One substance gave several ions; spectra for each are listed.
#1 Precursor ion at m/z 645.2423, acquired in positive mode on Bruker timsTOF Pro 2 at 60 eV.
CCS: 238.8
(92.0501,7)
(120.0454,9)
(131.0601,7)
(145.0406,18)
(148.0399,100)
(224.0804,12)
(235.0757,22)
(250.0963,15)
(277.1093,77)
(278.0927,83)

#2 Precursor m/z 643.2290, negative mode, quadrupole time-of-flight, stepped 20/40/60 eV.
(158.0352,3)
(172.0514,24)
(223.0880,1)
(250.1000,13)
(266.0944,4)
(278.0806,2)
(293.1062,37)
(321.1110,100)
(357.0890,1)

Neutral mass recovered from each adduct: 322.1175 from 645.2423 as [2M+H]+; 322.1181 from 643.2290 as [2M-H]-.
Assigned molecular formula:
C16H14N6O2
Major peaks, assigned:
from the [2M+H]+ precursor, 148.0399 C8H6NO2+, 145.0406 C8H5N2O+, 120.0454 C7H6NO+, 92.0501 C6H6N+
Connectivity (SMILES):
Cc1ccc(NC(=O)c2cccc(C(N)=O)c2)cc1-n1cnnn1
